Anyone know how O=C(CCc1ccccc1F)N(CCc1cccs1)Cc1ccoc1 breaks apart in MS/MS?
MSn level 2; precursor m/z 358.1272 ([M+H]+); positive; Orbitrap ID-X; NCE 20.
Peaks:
- 80.0494 | 5.8 = C5H6N+
- 81.0333 | 100.0 = C5H5O+
- 98.0599 | 12.5 = C5H8NO+
- 110.0599 | 77.7 = C6H8NO+
- 111.0262 | 46.6 = C6H7S+
- 123.0604 | 12.5 = C8H8F+
- 140.0528 | 60.7 = C7H10NS+
- 151.0553 | 12.9 = C9H8FO+
- 168.0820 | 25.9 = C9H11FNO+
- 180.0820 | 11.0 = C10H11FNO+
- 190.0686 | 23.0 = C11H12NS+
- 191.0526 | 44.5 = C11H11OS+
- 208.0793 | 57.9 = C11H14NOS+
- 248.1083 | 51.0 = C14H15FNO2+
- 290.1014 | 52.4 = C16H17FNOS+
- 358.1269 | 59.4 = C20H21FNO2S+
